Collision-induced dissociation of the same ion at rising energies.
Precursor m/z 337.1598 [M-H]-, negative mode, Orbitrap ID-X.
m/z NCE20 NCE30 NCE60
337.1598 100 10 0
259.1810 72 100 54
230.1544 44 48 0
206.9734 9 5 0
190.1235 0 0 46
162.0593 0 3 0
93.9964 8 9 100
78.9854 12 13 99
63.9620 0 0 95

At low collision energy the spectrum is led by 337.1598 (C17H25N2O3S-); at high energy, 93.9964 (CH4NO2S-) takes over.
1. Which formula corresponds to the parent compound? C17H26N2O3S
2. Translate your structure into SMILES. CCC(NC(=O)C1CCCN(S(C)(=O)=O)C1)c1ccc(C)cc1
3. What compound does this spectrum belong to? 1-methanesulfonyl-N-[1-(4-methylphenyl)propyl]piperidine-3-carboxamide
